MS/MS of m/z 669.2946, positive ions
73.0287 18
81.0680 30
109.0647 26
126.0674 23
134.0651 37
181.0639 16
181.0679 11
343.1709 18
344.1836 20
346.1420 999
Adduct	[2M+Na]+
Formula	C20H21NO3
Fragments	346.1420 C20H21NNaO3+
Groups	amide, benzene ring, morpholine
Smiles	CCC1CN(C(=O)C2c3ccccc3Oc3ccccc32)CCO1
Name	2-ethyl-4-(9H-xanthene-9-carbonyl)morpholine
Instrument	Bruker timsTOF Pro 2
Collision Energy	60 eV
Ccs	254.9
